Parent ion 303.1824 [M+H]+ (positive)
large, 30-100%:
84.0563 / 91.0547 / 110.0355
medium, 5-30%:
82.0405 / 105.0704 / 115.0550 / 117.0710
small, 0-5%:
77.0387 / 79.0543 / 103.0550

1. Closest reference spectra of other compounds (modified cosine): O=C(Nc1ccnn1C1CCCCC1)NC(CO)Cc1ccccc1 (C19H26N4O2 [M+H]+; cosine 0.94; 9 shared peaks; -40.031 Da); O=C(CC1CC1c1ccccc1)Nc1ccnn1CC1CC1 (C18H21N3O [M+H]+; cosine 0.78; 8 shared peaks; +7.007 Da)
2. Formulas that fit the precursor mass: C13H23FN4O3 (-1.0 ppm), C8H24ClFN8O (+1.9 ppm), C16H22N4O2 (+2.8 ppm), C11H22F4N4O (+7.1 ppm), C11H20F2N8 (-9.2 ppm); 17 CHNOPSFCl formulas within 10 ppm
3. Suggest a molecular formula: C16H22N4O2
4. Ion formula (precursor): C16H23N4O2+
5. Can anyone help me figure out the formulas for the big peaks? 117.0710 C9H9+; 115.0550 C9H7+; 110.0355 C4H4N3O+; 91.0547 C7H7+; 84.0563 C3H6N3+
6. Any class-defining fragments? 91.0547 = benzyl/tropylium
7. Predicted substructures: alcohol, urea, benzene ring, pyrazole
8. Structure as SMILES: CC(C)n1nccc1NC(=O)NC(CO)Cc1ccccc1
9. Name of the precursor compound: 1-[(2R)-1-hydroxy-3-phenylpropan-2-yl]-3-[1-(propan-2-yl)-1H-pyrazol-5-yl]urea
10. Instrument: Bruker timsTOF Pro 2
11. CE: 60 eV
12. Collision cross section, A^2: 171.6
